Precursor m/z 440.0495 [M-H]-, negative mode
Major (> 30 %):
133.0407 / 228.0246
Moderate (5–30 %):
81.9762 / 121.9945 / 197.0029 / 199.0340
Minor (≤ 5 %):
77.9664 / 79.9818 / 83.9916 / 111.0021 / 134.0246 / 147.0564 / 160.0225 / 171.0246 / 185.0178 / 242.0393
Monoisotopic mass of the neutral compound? 441.0565. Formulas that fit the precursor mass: C19H15N5O4S2 (+0.5 ppm), C13H12ClF4N7O4 (-1.7 ppm), C27H8F5N (-2.1 ppm), C22H8F5N3O2 (+7.0 ppm); 318 CHNOPSFCl formulas within 10 ppm. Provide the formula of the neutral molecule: C19H15N5O4S2. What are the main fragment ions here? 228.0246 C11H6N3OS-, 197.0029 C7H5N2O3S-. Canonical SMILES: c1ccc(-c2nsc3c(=O)n(CC(=O)Nc4cccc(S(N)(=O)=O)c4)cnc23)cc1. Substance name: 2-{7-oxo-3-phenyl-6H,7H-[1,2]thiazolo[4,5-d]pyrimidin-6-yl}-N-(3-sulfamoylphenyl)acetamide. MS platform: Bruker timsTOF Pro 2. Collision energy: 60 eV. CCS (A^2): 207.8.
